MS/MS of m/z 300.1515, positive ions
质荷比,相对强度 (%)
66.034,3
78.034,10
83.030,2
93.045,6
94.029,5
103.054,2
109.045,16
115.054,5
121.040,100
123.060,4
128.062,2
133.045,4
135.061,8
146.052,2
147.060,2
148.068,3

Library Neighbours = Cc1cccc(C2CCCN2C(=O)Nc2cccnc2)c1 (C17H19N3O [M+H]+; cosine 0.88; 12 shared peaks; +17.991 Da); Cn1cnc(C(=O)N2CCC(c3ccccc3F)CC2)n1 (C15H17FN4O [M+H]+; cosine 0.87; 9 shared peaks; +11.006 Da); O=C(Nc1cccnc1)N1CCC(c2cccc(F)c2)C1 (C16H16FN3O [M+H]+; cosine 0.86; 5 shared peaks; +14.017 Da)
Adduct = [M+H]+
Neutral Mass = 299.1434
Candidate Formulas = C11H26ClN3O2S (+2.7 ppm), C17H18FN3O (+2.8 ppm), C9H22FN5O3S (+5.0 ppm), C12H24F2NO3P (-6.6 ppm), C13H27Cl2NO2 (+7.8 ppm); 24 CHNOPSFCl formulas within 10 ppm
Formula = C17H18FN3O
Smiles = CC1CC(c2cccc(F)c2)N(C(=O)Nc2cccnc2)C1
Name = 2-(3-fluorophenyl)-4-methyl-N-(pyridin-3-yl)pyrrolidine-1-carboxamide
Instrument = Bruker timsTOF Pro 2
Collision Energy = 60 eV
Ccs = 172.6
